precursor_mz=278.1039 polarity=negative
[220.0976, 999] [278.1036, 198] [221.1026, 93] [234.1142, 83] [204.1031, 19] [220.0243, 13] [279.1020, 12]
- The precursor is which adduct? [M-H]-
- Formula: C14H17NO5
- Write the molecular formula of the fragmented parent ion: C14H16NO5-
- Proposed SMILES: CC1(NC(=O)c2cccc(OCC(=O)O)c2)CCOC1
- Which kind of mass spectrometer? Bruker timsTOF Pro 2
- Which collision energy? 20 eV
- CCS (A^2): 173.1
